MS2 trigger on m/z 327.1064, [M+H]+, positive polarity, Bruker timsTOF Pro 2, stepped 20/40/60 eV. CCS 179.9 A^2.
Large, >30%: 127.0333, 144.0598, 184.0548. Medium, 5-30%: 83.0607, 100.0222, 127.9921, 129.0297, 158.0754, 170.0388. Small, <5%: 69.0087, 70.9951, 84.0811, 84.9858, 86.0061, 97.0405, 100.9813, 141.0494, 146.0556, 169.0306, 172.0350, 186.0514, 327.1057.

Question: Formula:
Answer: C12H18N6OS2
Question: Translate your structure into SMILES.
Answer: CNc1nc(CNC(=O)Nc2nnc(C(C)(C)C)s2)cs1
Question: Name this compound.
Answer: 1-(5-tert-butyl-1,3,4-thiadiazol-2-yl)-3-{[2-(methylamino)-1,3-thiazol-4-yl]methyl}urea
